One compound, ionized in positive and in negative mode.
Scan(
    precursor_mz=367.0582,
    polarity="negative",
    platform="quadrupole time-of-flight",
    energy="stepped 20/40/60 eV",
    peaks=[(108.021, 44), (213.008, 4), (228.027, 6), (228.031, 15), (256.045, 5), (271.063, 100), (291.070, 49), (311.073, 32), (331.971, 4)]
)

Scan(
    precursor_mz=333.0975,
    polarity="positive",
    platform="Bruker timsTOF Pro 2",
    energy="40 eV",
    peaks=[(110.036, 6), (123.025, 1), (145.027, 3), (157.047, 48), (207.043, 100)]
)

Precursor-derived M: 332.0888 from 367.0582 as [M+Cl]-; 332.0902 from 333.0975 as [M+H]+.
Empirical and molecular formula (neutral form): C13H12F4N4O2
For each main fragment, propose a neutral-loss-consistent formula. from the [M+Cl]- precursor, 311.073 C13H10F3N4O2-, 291.070 C13H9F2N4O2-, 271.063 C13H8FN4O2-, 228.027 C10H5F3NO2-, 108.021 C4H2N3O-
Assigned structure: c1c[nH]nc1NC(=O)NC(c1ccc(OC)c(F)c1)C(F)(F)F
